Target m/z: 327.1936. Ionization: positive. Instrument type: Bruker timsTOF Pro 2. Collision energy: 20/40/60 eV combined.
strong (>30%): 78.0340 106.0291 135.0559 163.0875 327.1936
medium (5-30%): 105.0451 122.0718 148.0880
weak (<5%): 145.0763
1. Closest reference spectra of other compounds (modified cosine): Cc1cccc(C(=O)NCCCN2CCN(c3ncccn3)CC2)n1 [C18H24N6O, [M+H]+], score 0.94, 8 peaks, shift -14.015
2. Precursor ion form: [M+H]+
3. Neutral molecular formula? C17H22N6O
4. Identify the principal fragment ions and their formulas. 163.0875 C9H11N2O+, 148.0880 C8H10N3+, 135.0559 C7H7N2O+, 122.0718 C6H8N3+, 106.0291 C6H4NO+, 105.0451 C6H5N2+, 78.0340 C5H4N+
5. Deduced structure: O=C(NCCCN1CCN(c2ncccn2)CC1)c1ccccn1
6. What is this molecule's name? N-{3-[4-(pyrimidin-2-yl)piperazin-1-yl]propyl}pyridine-2-carboxamide
